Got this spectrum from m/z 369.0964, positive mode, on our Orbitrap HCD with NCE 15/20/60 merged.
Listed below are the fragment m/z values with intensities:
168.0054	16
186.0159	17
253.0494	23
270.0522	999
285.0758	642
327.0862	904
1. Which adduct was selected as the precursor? [M+H]+
2. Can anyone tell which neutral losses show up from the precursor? C2H2O (ketene) to 327.0862
3. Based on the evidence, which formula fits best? C20H16O7
4. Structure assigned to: 5,7-Diacetoxy-8-methoxyflavone
5. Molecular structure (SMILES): COc1c(OC(C)=O)cc(OC(C)=O)c2c(=O)cc(-c3ccccc3)oc12
